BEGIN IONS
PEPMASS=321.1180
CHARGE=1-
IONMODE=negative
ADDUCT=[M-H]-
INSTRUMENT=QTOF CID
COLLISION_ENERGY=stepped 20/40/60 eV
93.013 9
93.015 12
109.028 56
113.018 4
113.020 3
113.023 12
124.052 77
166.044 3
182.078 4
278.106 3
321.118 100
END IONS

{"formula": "C15H16F2N4O2", "fragments": "182.078 C10H10F2N-, 124.052 C5H6N3O-, 113.020 C6H3F2-, 93.013 C6H2F-", "smiles": "COc1cc(NC(=O)N(C)C(C)c2ccc(F)c(F)c2)ncn1", "name": "1-[1-(3,4-difluorophenyl)ethyl]-3-(6-methoxypyrimidin-4-yl)-1-methylurea"}
